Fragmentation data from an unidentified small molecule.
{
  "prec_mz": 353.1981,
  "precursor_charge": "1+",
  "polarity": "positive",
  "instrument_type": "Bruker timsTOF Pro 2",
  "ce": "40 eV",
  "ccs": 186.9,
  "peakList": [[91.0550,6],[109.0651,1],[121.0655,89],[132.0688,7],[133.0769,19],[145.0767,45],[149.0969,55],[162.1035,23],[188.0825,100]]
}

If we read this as [M+H]+, the neutral should be 353.1981 - 1.0073 = 352.1908 Da.
Candidate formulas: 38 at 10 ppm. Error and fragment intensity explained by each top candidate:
C13H24N10S +0.6 ppm, 100%
C20H24N4O2 +2.5 ppm, 100%
C15H25ClN8 +5.0 ppm, 100%
Fragment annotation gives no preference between C20H24N4O2 and C13H24N10S; C20H24N4O2 is the formula (+2.5 ppm, RDBE 11).
Reading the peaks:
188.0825 C10H10N3O+, loss of C10H15NO
162.1035 C9H12N3+, loss of C11H13NO2
149.0969 C10H13O+, loss of C10H12N4O
145.0767 C9H9N2+, loss of C11H16N2O2
121.0655 C8H9O+, loss of C12H16N4O
Best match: C(C)C(NC(=O)NCCc1cn2ccccc2n1)c1ccc(OC)cc1 [C20H24N4O2]
